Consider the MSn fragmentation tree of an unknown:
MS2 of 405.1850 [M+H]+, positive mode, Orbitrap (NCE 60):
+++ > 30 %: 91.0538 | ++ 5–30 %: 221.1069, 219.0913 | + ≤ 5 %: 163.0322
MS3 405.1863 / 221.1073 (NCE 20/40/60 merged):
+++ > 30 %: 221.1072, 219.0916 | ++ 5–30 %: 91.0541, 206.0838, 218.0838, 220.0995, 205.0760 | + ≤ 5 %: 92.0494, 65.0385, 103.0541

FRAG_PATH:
C22H25N6S+, minus C7H12N4S gives C15H13N2+
{"formula": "C22H24N6S", "smiles": "c1ccc(Cn2c(CSc3nnnn3C3CCCCC3)nc3ccccc32)cc1"}
